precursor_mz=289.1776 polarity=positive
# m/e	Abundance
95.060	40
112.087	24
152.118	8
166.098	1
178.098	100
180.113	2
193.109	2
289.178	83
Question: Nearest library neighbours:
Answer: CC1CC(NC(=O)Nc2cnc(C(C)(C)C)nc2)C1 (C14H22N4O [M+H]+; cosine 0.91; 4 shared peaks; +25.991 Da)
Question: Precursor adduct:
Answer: [M+H]+
Question: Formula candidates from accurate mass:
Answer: C14H20N6O (+1.6 ppm), C12H25N4O2P (-4.1 ppm), C13H25ClN4O (-4.7 ppm); 8 CHNOPSFCl formulas within 5 ppm
Question: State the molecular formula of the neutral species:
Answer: C14H20N6O
Question: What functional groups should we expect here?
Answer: urea; pyrazole; pyrimidine
Question: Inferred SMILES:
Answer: Cn1cc(CNC(=O)Nc2cnc(C(C)(C)C)nc2)cn1
Question: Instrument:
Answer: Orbitrap ID-X
Question: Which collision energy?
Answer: 20% (normalized)
